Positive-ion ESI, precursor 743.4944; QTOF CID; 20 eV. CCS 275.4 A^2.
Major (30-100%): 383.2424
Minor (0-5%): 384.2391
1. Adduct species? [2M+Na]+
2. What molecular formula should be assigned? C20H32N4O2
3. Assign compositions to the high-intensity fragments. 383.2424 C20H32N4NaO2+
